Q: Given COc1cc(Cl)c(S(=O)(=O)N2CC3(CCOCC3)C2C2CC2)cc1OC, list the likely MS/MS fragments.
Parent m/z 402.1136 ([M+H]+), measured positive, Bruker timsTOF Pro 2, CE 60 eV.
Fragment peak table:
m/z 77.039 height 0.89 ann C6H5+
m/z 79.055 height 0.49 ann C6H7+
m/z 108.057 height 0.65
m/z 128.003 height 0.72
m/z 143.998 height 0.38
m/z 159.021 height 1.00 ann C7H8ClO2+
m/z 171.021 height 0.58 ann C8H8ClO2+
m/z 187.016 height 0.36
Ion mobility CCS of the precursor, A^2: 190.0
